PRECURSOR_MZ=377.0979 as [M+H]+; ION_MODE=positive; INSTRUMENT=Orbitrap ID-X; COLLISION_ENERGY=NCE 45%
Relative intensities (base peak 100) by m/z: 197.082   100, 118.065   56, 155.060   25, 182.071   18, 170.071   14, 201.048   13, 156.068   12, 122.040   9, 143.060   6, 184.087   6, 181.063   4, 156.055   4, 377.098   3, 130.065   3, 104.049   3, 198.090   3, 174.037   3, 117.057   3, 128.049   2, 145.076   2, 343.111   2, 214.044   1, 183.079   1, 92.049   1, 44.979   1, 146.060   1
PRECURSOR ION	C19H14FN6S+
FORMULA	C19H13FN6S
RDBE	16
GROUPS	benzene ring; pyrazole; aryl fluoride
SMILES	Cc1c(-c2nn3c(-c4cccc(F)c4)nnc3s2)cnn1-c1ccccc1
